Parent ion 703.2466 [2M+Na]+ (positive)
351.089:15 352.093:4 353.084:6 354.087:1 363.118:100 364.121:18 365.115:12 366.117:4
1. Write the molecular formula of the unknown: C16H24N2O2S2
2. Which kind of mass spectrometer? Bruker timsTOF Pro 2
3. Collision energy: 40 eV
4. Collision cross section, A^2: 256.4
